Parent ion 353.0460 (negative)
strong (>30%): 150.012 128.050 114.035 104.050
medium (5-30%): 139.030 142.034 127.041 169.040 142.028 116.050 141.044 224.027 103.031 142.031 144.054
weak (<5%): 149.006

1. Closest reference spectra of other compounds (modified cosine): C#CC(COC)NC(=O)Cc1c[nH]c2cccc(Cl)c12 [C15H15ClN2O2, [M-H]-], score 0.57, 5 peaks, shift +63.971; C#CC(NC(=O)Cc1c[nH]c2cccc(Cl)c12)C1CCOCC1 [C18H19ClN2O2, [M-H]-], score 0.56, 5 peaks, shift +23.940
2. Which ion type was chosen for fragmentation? [M-H]-
3. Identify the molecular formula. C17H11ClN4O3
4. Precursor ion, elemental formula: C17H10ClN4O3-
5. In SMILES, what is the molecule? n1(-c2cccc(Cl)c2)cc(C(=O)Nc2ccc3c(c2)C(=O)OC3)nn1
6. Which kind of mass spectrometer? Bruker timsTOF Pro 2
7. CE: 60 eV
8. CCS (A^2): 187.0
